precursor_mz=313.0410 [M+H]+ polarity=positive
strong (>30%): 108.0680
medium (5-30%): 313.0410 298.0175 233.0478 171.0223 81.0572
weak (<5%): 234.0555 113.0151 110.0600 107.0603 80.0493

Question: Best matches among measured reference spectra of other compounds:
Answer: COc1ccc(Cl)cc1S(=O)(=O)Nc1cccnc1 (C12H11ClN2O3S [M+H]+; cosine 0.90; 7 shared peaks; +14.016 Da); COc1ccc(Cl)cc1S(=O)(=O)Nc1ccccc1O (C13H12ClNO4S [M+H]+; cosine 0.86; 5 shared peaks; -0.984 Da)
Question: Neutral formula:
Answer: C13H13ClN2O3S
Question: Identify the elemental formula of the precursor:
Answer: C13H14ClN2O3S+
Question: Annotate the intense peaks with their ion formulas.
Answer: 298.0175 C12H11ClN2O3S+; 171.0223 C6H7N2O2S+; 108.0680 C6H8N2+; 107.0603 C6H7N2+
Question: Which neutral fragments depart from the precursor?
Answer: CH3 (a methyl radical) to 298.0175
Question: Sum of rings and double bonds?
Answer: 8
Question: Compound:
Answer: 5-chloro-2-methoxy-N-(2-methylpyridin-4-yl)benzene-1-sulfonamide
Question: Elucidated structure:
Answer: COc1ccc(Cl)cc1S(=O)(=O)Nc1ccnc(C)c1
Question: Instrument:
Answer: Orbitrap ID-X
Question: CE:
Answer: 45% (normalized)
